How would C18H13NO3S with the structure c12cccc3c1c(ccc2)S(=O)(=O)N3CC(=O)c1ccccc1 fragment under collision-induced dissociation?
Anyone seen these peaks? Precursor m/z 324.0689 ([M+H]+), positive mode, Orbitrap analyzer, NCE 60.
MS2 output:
**big peaks [above 30% of base peak]** 95.0487 105.0330
**mid-size peaks [5-30%]** 77.0382 91.0538 154.0647
**small peaks [below 5%]** 53.0383 140.0493 173.0294 185.0291 241.0882
